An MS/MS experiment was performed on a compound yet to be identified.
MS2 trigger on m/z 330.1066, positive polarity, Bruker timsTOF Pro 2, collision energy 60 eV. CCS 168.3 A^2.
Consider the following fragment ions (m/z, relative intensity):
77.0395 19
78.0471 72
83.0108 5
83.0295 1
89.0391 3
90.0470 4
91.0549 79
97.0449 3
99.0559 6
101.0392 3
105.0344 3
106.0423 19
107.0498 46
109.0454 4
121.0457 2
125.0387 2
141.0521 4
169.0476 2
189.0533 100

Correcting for [M+H]+, the parent compound comes out at 330.1066 - 1.0073 = 329.0993 Da.
Accurate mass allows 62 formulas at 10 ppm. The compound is C14H14F3N3O3 (+1.8 ppm, 8 rings plus double bonds).
Annotated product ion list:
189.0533 C9H8F3O+, loss of C5H7N3O2
99.0559 C4H7N2O+, loss of C10H8F3NO2
83.0108 C2H2F3+, loss of C12H13N3O3
In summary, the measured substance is Cc1cc(NC(=O)NCc2cccc(OCC(F)(F)F)c2)no1, of composition C14H14F3N3O3.
